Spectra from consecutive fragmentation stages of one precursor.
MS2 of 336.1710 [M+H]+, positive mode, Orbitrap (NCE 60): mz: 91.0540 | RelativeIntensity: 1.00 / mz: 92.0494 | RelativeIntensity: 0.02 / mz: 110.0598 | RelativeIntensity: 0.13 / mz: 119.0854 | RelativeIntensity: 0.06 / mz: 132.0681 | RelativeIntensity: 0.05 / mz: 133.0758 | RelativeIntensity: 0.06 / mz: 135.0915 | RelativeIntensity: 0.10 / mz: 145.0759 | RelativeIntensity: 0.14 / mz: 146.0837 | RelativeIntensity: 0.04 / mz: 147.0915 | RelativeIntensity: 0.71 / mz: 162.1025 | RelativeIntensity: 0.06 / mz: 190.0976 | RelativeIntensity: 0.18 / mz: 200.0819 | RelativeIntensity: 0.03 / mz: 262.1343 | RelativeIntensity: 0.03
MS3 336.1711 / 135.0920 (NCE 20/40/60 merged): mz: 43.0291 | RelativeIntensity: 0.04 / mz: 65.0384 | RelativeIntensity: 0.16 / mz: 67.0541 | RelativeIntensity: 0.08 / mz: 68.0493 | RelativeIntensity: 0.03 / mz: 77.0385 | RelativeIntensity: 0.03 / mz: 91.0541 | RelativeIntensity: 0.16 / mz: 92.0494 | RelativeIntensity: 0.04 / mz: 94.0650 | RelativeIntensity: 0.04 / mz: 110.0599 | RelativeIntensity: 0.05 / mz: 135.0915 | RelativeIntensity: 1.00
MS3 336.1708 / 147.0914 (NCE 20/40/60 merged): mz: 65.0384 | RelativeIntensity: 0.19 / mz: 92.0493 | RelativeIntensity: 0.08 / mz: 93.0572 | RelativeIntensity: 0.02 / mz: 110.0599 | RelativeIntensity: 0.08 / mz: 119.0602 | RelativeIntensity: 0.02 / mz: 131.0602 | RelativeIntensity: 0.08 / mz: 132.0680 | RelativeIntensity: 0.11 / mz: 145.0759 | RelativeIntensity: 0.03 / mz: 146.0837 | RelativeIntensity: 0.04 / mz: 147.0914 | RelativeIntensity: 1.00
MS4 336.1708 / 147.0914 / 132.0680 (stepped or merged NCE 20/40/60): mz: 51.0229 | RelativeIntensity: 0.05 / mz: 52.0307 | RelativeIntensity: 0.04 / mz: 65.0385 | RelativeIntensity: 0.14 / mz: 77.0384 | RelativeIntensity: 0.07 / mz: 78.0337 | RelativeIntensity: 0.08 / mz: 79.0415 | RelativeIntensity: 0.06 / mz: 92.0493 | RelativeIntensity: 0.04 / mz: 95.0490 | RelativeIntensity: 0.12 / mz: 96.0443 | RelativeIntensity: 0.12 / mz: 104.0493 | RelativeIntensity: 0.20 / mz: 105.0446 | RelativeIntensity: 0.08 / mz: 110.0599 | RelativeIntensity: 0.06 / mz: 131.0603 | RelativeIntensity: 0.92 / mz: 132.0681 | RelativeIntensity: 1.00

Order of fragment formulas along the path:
C20H22N3O2+, minus C11H11NO2 gives C9H11N2+, minus CH3 gives C8H8N2+
FORMULA: C20H21N3O2
SMILES: c1cc(C)cn2c(=O)c(NC(=O)C(CC)c3ccccc3)c(C)nc12
